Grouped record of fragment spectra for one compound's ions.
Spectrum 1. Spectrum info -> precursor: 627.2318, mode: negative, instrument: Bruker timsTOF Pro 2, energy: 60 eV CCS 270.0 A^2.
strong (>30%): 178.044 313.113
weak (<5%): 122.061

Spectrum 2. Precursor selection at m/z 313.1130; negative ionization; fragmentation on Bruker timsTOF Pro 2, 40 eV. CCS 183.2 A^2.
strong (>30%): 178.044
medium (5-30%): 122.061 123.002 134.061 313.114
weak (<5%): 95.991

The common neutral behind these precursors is 314.1195 from 627.2318 as [2M-H]-; 314.1203 from 313.1130 as [M-H]-.
- Give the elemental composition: C16H18N4OS
- Assigned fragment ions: from the [M-H]- precursor, 178.044 C8H8N3S-, 134.061 C8H8NO-, 122.061 C7H8NO-
- Deduced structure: c1(C)c[nH]c(CNc2nc(CC)nc3sccc23)c(C)c1=O
- What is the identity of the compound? 2-[({2-ethylthieno[2,3-d]pyrimidin-4-yl}amino)methyl]-3,5-dimethyl-1,4-dihydropyridin-4-one
